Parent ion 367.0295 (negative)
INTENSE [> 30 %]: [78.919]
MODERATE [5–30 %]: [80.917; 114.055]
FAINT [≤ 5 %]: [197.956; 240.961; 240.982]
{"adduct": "[M-H]-", "neutral_mass": "368.0372", "formula": "C15H17BrN2O4", "smiles": "O=C(NCC1(C(=O)O)CC1)C1CCOC1c1cncc(Br)c1", "instrument": "Bruker timsTOF Pro 2", "collision_energy": "60 eV", "ccs": "180.2"}
